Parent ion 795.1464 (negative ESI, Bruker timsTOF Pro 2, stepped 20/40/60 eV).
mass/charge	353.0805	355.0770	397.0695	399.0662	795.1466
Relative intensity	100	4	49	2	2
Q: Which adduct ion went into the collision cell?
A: [2M-H]-
Q: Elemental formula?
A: C17H19FN2O4S2
